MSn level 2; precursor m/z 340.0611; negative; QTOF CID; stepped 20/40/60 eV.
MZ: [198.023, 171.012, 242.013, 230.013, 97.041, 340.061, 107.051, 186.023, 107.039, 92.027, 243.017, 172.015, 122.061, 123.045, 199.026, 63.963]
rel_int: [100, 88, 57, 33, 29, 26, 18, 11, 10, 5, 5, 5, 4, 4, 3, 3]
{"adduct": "[M-H]-", "neutral_mass": "341.0682", "precursor_ion": "C13H14N3O6S-", "fragments": "242.013 C9H8NO5S-; 230.013 C8H8NO5S-; 198.023 C8H8NO3S-; 171.012 C7H7O3S-; 97.041 C4H5N2O-", "formula": "C13H15N3O6S", "rdbe": "8", "groups": "carboxylic acid; methoxy; sulfonamide; benzene ring", "smiles": "COc1cc(S(=O)(=O)NCCc2nc(C)no2)ccc1C(=O)O"}
